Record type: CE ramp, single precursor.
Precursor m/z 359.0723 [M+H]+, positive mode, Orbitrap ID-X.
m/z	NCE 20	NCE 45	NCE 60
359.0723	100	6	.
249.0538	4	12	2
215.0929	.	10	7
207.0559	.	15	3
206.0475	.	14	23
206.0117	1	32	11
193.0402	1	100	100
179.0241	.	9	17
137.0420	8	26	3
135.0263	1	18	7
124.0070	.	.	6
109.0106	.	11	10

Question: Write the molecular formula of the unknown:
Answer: C17H15ClN4OS
Question: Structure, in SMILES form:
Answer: O=C(NCCSc1ccccc1)c1cc(-n2cnnc2)ccc1Cl
